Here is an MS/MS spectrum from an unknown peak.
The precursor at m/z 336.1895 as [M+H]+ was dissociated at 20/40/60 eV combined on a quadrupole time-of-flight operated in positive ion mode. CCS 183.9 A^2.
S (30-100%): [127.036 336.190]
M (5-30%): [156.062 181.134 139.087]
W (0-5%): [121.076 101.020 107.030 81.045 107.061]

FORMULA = C18H23F2N3O
GROUPS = alcohol, tertiary amine, benzene ring, pyrrolidine, pyrazole, aryl fluoride
SMILES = CC(C)n1cc(C2CN(Cc3cccc(F)c3F)CC2CO)cn1
